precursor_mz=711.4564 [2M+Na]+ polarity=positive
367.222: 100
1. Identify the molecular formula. C18H28N6O
2. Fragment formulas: 367.222 C18H28N6NaO+
3. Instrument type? Bruker timsTOF Pro 2
4. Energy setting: 60 eV
5. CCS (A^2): 276.4
